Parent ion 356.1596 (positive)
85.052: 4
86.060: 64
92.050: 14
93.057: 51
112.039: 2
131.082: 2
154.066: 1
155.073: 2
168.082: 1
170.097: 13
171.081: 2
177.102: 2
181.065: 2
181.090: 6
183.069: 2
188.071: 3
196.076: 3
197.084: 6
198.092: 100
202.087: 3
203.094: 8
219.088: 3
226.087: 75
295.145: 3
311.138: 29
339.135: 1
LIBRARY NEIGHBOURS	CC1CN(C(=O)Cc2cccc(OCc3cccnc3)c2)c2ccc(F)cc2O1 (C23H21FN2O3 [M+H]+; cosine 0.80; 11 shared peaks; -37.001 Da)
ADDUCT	[M+H]+
NEUTRAL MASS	355.1532
FORMULA	C19H21N3O4
NEUTRAL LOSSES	CH3NO (formamide (or NH3 + CO)) to 311.138
GROUPS	amide, benzene ring, pyridine, morpholine
SMILES	C(=O)(Cc1cccc(OCc2cccnc2)c1)N1CCOCC1C(N)=O
INSTRUMENT	Bruker timsTOF Pro 2
COLLISION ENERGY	40 eV
CCS	173.9
